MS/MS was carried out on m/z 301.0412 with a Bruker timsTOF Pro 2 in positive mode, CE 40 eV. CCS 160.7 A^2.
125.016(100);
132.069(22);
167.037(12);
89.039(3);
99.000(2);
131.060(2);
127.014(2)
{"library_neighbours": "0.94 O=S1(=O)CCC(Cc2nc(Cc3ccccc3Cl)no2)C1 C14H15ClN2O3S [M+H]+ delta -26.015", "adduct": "[M+H]+", "candidate_formulas": "C12H13ClN2O3S (+1.3 ppm), C8H3F3N8O2 (+2.7 ppm), C10H15ClFO5P (+3.2 ppm), C8H11F3N4OS2 (+4.3 ppm), C11H10FN2O5P (+9.3 ppm); 71 CHNOPSFCl formulas within 10 ppm", "formula": "C12H13ClN2O3S", "precursor_ion": "C12H14ClN2O3S+", "fragments": "167.037 C8H8ClN2+, 132.069 C8H8N2+, 125.016 C7H6Cl+, 89.039 C7H5+", "groups": "sulfone, benzene ring, aryl chloride", "smiles": "CS(=O)(=O)CCc1nc(Cc2ccccc2Cl)no1"}
